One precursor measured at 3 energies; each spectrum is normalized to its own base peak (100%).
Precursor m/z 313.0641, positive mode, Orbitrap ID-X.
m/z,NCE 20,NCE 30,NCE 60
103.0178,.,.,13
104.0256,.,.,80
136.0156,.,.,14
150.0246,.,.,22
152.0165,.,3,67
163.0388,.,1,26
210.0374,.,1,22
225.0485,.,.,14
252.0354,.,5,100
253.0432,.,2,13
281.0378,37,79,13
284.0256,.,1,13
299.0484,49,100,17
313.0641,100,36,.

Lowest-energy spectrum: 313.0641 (C16H13N2O3S+) on top. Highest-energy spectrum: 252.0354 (C14H8N2OS+) on top.
Give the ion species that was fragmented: [M+H]+
Assigned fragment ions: 299.0484 C15H11N2O3S+, 281.0378 C15H9N2O2S+, 253.0432 C14H9N2OS+, 252.0354 C14H8N2OS+, 225.0485 C13H9N2S+, 163.0388 C9H7O3+, 150.0246 C7H6N2S+, 104.0256 C7H4O+
What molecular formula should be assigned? C16H12N2O3S
In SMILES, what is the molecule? COC(=O)c1ccc(C(=O)Nc2ccc3scnc3c2)cc1
